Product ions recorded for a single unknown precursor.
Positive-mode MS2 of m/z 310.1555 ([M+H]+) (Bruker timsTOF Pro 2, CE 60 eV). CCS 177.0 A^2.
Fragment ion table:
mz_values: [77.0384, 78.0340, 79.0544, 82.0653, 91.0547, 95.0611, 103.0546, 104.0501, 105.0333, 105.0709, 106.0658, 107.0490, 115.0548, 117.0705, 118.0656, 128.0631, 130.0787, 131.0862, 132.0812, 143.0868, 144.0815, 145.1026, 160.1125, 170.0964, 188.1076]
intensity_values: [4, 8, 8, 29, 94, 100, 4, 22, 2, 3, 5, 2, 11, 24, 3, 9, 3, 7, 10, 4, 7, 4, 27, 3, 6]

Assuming [M+H]+, subtracting the adduct gives 310.1555 - 1.0073 = 309.1482 Da for the neutral.
26 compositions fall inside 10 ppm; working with C18H19N3O2 (+1.6 ppm; RDBE 11).
Here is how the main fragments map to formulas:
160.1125 C11H14N+, loss of C7H6N2O2
117.0705 C9H9+, loss of C9H11N3O2
95.0611 C5H7N2+, loss of C13H13NO2
91.0547 C7H7+, loss of C11H13N3O2; benzyl/tropylium
82.0653 C5H8N+, loss of C13H12N2O2
The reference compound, O=C(Nc1ccncc1)C(c1ccccc1)N1CCCCC1=O, has the formula C18H19N3O2.
